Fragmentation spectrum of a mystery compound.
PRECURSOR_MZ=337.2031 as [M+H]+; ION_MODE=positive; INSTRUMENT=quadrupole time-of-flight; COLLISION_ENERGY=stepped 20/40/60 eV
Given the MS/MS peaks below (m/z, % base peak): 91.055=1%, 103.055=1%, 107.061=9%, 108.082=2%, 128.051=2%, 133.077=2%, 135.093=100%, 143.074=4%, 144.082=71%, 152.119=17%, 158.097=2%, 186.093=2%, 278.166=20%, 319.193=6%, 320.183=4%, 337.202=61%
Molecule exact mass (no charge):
336.1950
Precursor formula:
C20H25N4O+
Determine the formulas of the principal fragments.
152.119 C8H14N3+; 144.082 C10H10N+; 135.093 C8H11N2+
Annotate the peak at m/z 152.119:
C8H14N3+
Name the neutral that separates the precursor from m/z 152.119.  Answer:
C12H11NO
Deduce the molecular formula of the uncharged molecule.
C20H24N4O
rdbe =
11
Groups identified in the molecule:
amide, benzene ring, indole, pyrazole
Compound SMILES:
Cn1cc(CCC(=O)NCc2[nH]nc3c2CCCC3)c2ccccc21
